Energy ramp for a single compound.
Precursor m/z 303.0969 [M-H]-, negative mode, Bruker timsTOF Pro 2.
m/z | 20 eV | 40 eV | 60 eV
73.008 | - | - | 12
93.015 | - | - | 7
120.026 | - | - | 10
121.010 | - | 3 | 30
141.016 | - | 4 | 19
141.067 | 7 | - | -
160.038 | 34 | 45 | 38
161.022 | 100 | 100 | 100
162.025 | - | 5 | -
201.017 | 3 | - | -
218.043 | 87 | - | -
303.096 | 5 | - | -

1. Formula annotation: C13H15F3N2O3
2. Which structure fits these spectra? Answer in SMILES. CCCNC(=O)NC(=O)COc1cccc(C(F)(F)F)c1
